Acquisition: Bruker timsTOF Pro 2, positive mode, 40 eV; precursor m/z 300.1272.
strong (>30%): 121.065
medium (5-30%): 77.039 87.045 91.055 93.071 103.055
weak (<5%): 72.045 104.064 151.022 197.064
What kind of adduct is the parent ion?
[M+H]+
Based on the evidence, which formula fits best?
C14H21NO4S
PRECURSOR_FORMULA:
C14H22NO4S+
Unsaturation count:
5
Resolved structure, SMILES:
CCS(=O)(=O)c1ccc(C(C)NC(=O)CCOC)cc1
Substance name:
N-{1-[4-(ethanesulfonyl)phenyl]ethyl}-3-methoxypropanamide
